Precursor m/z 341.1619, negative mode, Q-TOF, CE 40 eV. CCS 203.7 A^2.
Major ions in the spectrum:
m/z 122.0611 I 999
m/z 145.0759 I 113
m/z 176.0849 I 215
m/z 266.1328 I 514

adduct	[M-H]-
neutral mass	342.1692
fragments	176.0849 C9H10N3O-, 145.0759 C9H9N2-, 122.0611 C7H8NO-
formula	C18H22N4O3
smiles	Cc1ccc(O)c(NC(=O)C2CCC(=O)N(C)C2c2cnn(C)c2)c1
